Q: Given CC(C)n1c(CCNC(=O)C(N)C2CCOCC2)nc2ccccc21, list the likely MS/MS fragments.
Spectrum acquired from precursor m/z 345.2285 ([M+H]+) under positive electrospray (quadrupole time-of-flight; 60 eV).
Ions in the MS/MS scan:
79.0544 4 C6H7+
92.0498 13 C6H6N+
97.0652 12 C6H9O+
132.0687 7 C8H8N2+
133.0767 74 C8H9N2+
145.0768 100 C9H9N2+
162.1036 6 C9H12N3+
187.1242 4 C12H15N2+
